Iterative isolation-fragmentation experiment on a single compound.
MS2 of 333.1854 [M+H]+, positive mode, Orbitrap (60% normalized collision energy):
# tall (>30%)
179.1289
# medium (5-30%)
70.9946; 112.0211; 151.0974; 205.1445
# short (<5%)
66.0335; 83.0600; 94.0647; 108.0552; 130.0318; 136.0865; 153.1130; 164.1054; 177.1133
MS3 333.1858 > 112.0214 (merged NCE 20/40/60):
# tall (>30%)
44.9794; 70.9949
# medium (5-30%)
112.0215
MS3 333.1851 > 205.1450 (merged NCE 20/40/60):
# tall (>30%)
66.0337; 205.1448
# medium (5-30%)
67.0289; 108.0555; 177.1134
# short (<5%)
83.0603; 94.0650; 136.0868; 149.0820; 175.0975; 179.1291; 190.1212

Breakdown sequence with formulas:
C16H25N6S+ -(C11H19N5)-> C5H6NS+
C16H25N6S+ -(C5H8N2S)-> C11H17N4+
Formula	C16H24N6S
Smiles	CCNc1cc(C)nc(N2CCN(Cc3csc(C)n3)CC2)n1
